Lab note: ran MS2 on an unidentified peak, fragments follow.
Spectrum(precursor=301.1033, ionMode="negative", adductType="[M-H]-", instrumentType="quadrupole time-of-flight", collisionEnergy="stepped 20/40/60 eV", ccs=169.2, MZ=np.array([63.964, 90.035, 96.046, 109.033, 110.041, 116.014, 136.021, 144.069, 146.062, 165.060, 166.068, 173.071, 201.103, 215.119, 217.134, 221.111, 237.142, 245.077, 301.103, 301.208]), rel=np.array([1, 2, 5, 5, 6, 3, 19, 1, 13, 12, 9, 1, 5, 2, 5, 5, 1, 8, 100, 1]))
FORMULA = C13H19FN2O3S
SMILES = CCC(=O)Nc1ccc(F)c(S(=O)(=O)NC(C)(C)C)c1
